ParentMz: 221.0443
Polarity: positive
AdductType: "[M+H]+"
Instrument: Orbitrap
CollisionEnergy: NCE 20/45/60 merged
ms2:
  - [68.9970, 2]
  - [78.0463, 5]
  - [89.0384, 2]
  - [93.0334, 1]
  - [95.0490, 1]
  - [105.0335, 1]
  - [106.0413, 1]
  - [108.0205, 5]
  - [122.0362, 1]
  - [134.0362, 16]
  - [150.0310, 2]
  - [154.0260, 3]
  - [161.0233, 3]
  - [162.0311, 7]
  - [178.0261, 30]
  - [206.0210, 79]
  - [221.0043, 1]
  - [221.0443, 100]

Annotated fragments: 206.0210 C10H6O5+, 178.0261 C9H6O4+, 162.0311 C9H6O3+, 161.0233 C9H5O3+, 134.0362 C8H6O2+. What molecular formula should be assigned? C11H8O5. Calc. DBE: 8. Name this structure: 5-METHOXY-4-OXO-4H-CHROMENE-2-CARBOXYLIC ACID. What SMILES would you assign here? COc1cccc2oc(C(=O)O)cc(=O)c12.
